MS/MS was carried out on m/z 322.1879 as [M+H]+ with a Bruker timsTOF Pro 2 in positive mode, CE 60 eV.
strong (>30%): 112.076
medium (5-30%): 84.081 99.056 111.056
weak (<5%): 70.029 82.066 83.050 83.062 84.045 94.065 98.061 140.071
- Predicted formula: C15H23N5O3
- Structure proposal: C1C(c2nnc(C)o2)OC(C)CN1Cc1noc(C(C)(C)C)n1
